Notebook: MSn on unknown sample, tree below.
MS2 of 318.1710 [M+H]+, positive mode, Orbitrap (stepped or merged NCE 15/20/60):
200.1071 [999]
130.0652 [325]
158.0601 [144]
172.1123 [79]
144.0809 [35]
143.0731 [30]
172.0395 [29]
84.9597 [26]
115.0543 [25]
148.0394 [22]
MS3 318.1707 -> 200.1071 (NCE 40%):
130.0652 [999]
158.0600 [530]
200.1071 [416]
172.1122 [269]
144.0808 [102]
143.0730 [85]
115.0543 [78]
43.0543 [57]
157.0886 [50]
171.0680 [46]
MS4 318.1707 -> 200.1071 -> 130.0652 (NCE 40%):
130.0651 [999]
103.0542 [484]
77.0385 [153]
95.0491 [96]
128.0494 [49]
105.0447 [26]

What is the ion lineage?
C18H24NO4+ -(C5H10O3)-> C13H14NO+ -(C4H6O)-> C9H8N+
Suggest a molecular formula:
C18H23NO4
Which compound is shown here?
3-(6,6-dimethyl-4-oxotetrahydro-2H-pyran-3-yl)-3-hydroxy-1-propyl-1,3-dihydro-2H-indol-2-one
SMILES:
CCCN1C(=O)C(O)(C2COC(C)(C)CC2=O)c2ccccc21
